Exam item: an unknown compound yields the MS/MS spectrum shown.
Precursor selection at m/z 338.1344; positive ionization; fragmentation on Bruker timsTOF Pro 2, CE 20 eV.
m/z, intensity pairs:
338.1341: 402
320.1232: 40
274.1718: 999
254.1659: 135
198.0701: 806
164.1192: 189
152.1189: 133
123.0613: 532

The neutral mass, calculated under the [M+H]+ assumption, is 338.1344 - 1.0073 = 337.1271 Da.
A 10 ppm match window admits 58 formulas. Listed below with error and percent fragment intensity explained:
C13H21F2N3O3S -0.1 ppm, 100%
C14H25FNO3PS -1.6 ppm, 100%
C15H25ClFNO2S -2.2 ppm, 100%
C16H20FN3O2S +3.3 ppm, 100%
No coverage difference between C16H20FN3O2S and C13H21F2N3O3S was observed; formula = C16H20FN3O2S (+3.3 ppm, RDBE 8).
Consistent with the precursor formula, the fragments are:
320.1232 C16H19FN3OS+, loss of water (H2O)
198.0701 C8H12N3OS+, loss of C8H9FO
123.0613 C8H8F+, loss of C8H13N3O2S
Fragment-to-structure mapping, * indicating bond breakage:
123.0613 *Cc1ccc(C)cc1F
The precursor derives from N-(5-cyclopentyl-1H-pyrazol-3-yl)-1-(2-fluoro-4-methylphenyl)methanesulfonamide (C16H20FN3O2S), SMILES Cc1ccc(CS(=O)(=O)Nc2cc(C3CCCC3)[nH]n2)c(F)c1.
